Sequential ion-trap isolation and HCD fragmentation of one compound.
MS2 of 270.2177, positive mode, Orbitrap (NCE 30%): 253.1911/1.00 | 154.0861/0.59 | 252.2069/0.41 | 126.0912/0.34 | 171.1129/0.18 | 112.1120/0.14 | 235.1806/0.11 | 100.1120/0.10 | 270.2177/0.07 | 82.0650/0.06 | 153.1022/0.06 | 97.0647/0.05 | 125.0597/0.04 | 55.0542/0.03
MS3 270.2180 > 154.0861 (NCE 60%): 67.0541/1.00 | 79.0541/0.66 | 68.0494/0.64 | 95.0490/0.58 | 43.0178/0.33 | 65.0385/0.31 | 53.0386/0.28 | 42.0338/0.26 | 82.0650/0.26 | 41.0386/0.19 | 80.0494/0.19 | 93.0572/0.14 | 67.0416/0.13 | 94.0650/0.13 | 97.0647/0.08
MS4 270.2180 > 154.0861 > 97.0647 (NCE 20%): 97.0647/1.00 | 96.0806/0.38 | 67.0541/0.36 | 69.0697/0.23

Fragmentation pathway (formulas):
C14H28N3O2+ -(C6H16N2)-> C8H12NO2+ -(C2H3NO)-> C6H9O+
Give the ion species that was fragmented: [M+H]+
What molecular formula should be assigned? C14H27N3O2
Resolved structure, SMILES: CCC(N)(CC)CNC(=O)C12CNCC1CCOC2
